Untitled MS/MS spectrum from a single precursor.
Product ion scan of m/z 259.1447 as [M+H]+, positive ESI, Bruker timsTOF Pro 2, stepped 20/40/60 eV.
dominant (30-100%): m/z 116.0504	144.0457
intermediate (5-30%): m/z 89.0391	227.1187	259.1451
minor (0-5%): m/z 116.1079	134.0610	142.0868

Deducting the [M+H]+ adduct from the precursor gives 259.1447 - 1.0073 = 258.1374 Da.
13 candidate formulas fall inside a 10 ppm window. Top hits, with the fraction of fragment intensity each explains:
C7H20ClFN6O +1.2 ppm, 56%
C6H20FN6O2P +1.9 ppm, 65%
C15H18N2O2 +2.3 ppm, 100%
C10H19ClN6 +5.6 ppm, 53%
C8H15FN8O +8.3 ppm, 65%
Since C15H18N2O2 explains more fragment intensity than any rival, it was chosen (+2.3 ppm, RDBE 8).
MS2 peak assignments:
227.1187 C14H15N2O+, loss of methanol (CH4O)
144.0457 C9H6NO+, loss of C6H13NO
116.0504 C8H6N+, loss of C7H13NO2
Possible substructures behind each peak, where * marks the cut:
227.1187 *CC1CCCN1C(=O)c1cccc2cc[nH]c12
144.0457 *C(=O)c1cccc2cc[nH]c12
116.0504 *c1cccc2cc[nH]c12
Identified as COCC1CCCN1C(=O)c1cccc2cc[nH]c12 (molecular formula C15H18N2O2).
